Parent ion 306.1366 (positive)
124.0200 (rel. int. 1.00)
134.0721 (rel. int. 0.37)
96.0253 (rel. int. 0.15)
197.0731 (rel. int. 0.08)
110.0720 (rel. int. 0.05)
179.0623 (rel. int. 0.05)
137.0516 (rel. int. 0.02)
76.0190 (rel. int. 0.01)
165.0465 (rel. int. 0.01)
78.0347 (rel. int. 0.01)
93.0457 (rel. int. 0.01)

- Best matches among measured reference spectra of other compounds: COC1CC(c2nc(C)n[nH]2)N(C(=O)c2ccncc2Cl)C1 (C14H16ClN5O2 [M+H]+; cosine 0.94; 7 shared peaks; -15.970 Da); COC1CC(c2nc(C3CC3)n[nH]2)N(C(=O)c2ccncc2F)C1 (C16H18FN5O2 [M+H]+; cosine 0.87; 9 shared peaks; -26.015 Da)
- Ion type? [M+H]+
- Which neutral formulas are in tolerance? C13H23NO5S (-1.2 ppm), C8H22Cl2FN7 (-1.5 ppm), C14H16FN5O2 (+1.7 ppm), C9H19N7O3S (+7.6 ppm); 30 CHNOPSFCl formulas within 10 ppm
- Molecular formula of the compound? C14H16FN5O2
- Functional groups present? amide, methoxy, pyridine, pyrrolidine, aryl fluoride
- Write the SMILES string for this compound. Fc1cnccc1C(=O)N1CC(OC)CC1c1nc(C)n[nH]1
- Instrument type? Bruker timsTOF Pro 2
- Energy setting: 40 eV
- Collision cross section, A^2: 169.6
